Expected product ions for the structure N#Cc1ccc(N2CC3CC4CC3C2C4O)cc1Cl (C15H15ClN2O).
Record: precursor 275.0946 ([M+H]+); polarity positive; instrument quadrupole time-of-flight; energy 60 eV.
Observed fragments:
30-100% at m/z 77.039 [C6H5+]	91.055 [C7H7+]	101.026 [C7H3N+]	102.034 [C7H4N+]	103.055 [C8H7+]	104.050 [C7H6N+]	128.050	129.047	130.066	137.003	140.050	142.057	155.061	165.022 [C8H6ClN2+]	167.061 [C11H7N2+]	168.068 [C11H8N2+]	179.061 [C12H7N2+]	180.068 [C12H8N2+]	181.077 [C12H9N2+]	203.038 [C11H8ClN2+].
Collision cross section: 163.4
